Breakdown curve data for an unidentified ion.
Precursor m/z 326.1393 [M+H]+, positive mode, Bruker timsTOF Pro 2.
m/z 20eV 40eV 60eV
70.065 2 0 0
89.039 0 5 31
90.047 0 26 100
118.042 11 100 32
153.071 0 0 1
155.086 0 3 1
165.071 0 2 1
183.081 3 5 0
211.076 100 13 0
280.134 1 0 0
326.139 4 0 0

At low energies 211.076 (C14H11O2+) dominates the spectrum; 90.047 (C7H6+) does so at high energies.
Which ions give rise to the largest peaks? 211.076 C14H11O2+; 118.042 C8H6O+; 90.047 C7H6+; 89.039 C7H5+. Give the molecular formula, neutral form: C19H19NO4. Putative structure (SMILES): O=C(O)C1CCCN1C(=O)c1ccc(COc2ccccc2)cc1.
